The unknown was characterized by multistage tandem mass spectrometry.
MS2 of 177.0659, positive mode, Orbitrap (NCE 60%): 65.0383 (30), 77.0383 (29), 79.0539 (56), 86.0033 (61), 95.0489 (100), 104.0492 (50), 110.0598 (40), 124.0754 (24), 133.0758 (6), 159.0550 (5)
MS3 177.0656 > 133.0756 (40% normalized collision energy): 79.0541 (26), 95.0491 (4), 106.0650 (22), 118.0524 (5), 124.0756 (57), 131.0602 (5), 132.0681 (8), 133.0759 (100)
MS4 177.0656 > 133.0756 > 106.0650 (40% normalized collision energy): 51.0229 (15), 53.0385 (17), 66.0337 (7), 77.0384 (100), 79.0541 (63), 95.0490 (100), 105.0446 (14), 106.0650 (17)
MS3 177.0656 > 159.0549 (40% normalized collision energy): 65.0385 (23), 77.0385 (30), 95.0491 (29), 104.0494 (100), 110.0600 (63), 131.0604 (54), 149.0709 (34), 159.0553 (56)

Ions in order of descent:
C9H9N2O2+ -(CO2)-> C8H9N2+ -(CHN)-> C7H8N+
C9H9N2O2+ -(H2O)-> C9H7N2O+
ADDUCT	[M+H]+
FORMULA	C9H8N2O2
SMILES	Cc1ccn2ncc(C(=O)O)c2c1
